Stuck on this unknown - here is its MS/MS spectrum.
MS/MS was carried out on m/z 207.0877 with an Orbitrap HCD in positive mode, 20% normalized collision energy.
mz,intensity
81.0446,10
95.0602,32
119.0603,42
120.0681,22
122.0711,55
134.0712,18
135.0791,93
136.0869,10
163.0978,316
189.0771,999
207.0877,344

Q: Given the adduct [M+H]+, what is the neutral mass? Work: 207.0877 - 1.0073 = 206.0804 Da.
Candidates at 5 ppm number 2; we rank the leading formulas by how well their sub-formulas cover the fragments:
C9H10N4O2 +0.2 ppm, 100%
C9H18OS2 +2.5 ppm, 0%
Annotation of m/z 163.0978 as C8H11N4+ requires C9H10N4O2; C9H18OS2 cannot supply it.
On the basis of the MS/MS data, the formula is C9H10N4O2 (+0.2 ppm; 7 rings and double bonds).
Explaining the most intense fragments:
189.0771 C9H9N4O+, loss of water (H2O)
163.0978 C8H11N4+, loss of carbon dioxide (CO2)
95.0602 C5H7N2+, loss of C4H4N2O2
Match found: C9H10N4O2 / Cc1nn(C)c(-n2cccn2)c1C(=O)O
